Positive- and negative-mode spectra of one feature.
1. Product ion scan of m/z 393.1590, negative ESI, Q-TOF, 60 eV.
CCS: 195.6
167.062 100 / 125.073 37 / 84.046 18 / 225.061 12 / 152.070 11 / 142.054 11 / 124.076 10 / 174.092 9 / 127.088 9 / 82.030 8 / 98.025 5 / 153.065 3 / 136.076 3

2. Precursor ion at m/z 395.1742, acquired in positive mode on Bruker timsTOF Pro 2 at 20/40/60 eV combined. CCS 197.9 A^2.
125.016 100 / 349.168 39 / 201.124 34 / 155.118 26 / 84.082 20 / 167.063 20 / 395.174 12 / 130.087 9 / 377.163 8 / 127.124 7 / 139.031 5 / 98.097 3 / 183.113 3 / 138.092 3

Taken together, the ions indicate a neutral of 394.1663 from 393.1590 as [M-H]-; 394.1669 from 395.1742 as [M+H]+.
What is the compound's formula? C20H27ClN2O4. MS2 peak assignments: from the [M-H]- precursor, 167.062 C10H12Cl-; 152.070 C8H10NO2-; 125.073 C6H9N2O-; 124.076 C7H10NO-; 84.046 C4H6NO-. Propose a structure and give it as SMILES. CC(C)C(C(=O)NC1CCN(C(C(=O)O)C(C)C)C1=O)c1cccc(Cl)c1.
